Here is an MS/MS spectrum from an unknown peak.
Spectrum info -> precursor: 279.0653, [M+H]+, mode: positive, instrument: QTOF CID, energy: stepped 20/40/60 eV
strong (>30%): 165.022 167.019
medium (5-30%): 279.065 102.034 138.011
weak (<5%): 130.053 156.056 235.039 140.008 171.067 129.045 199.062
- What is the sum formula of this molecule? C12H11ClN4O2
- Enter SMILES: COCc1noc(Cc2c[nH]c3nccc(Cl)c23)n1
